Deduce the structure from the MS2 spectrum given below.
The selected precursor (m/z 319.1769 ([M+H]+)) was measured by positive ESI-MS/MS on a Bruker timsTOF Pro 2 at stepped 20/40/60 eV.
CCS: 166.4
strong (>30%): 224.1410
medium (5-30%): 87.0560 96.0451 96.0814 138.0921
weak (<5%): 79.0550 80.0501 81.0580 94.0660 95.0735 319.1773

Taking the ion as [M+H]+, the neutral mass is 319.1769 - 1.0073 = 318.1696 Da.
Within 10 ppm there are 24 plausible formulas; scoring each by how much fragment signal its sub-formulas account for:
C9H22N10OS -0.8 ppm, 100%
C16H22N4O3 +1.4 ppm, 100%
C13H23FN4O4 -2.2 ppm, 100%
Candidate C16H22N4O3 preferred (+1.4 ppm, RDBE 8); candidates such as C9H22N10OS achieve the same coverage only with more heteroatom kinds.
Annotated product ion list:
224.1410 C11H18N3O2+, loss of C5H5NO
138.0921 C8H12NO+, loss of C8H11N3O2
96.0814 C6H10N+, loss of C10H13N3O3
96.0451 C5H6NO+, loss of C11H17N3O2
87.0560 C3H7N2O+, loss of C13H16N2O2
Putative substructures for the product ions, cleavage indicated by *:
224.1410 *CCNC(=O)NC(C)Cc1c(C)noc1C
138.0921 *C(C)Cc1c(C)noc1C
96.0451 *c1c(C)noc1C
Candidate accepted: C(CNC(=O)NC(C)Cc1c(C)noc1C)Oc1cccnc1, C16H22N4O3.
